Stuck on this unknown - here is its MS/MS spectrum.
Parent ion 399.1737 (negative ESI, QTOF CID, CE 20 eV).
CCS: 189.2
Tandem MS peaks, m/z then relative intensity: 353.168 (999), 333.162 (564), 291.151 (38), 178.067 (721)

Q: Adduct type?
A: [M+HCOO]-
Q: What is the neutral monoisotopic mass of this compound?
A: 354.1755
Q: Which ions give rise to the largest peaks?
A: 353.168 C18H23F2N2O3-, 333.162 C18H22FN2O3-, 291.151 C16H20FN2O2-, 178.067 C10H9FNO-
Q: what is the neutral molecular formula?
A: C18H24F2N2O3
Q: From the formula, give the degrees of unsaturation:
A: 7
Q: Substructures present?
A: amide; benzene ring; aryl fluoride
Q: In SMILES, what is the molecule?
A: CC(CC(=O)NC(CC(N)=O)C1CCOCC1)c1ccc(F)cc1F
Q: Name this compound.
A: N-[2-carbamoyl-1-(oxan-4-yl)ethyl]-3-(2,4-difluorophenyl)butanamide
